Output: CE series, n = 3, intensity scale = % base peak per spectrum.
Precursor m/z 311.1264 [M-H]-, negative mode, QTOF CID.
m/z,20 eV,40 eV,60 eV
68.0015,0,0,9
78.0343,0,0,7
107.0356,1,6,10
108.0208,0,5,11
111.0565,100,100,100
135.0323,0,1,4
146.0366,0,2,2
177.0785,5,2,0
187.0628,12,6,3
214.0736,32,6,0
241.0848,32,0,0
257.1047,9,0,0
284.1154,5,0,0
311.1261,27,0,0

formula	C15H16N6O2
smiles	CCCc1nc(Cn2cc(NC(=O)c3ccncc3)cn2)no1
